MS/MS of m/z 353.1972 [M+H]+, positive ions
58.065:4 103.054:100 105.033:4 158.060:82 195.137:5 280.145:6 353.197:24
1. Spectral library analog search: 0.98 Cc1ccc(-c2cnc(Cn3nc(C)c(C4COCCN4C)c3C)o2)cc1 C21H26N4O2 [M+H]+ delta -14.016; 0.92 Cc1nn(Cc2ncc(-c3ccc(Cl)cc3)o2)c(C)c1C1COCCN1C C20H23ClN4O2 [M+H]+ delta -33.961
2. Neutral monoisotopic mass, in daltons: 352.1899
3. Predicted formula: C20H24N4O2
4. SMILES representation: Cc1nn(Cc2ncc(-c3ccccc3)o2)c(C)c1C1COCCN1C
5. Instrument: Orbitrap ID-X
6. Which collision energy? NCE 20/30/60 merged
